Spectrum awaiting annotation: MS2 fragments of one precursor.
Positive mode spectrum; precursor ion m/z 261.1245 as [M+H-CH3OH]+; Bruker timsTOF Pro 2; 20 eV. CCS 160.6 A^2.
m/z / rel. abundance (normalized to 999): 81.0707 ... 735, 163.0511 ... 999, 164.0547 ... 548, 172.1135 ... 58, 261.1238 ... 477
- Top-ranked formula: C15H20N2O4
- Identify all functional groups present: ester; methoxy; urea; benzene ring
- Resolved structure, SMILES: COC1CCCCC1OC(=O)c1cccc(NC(N)=O)c1
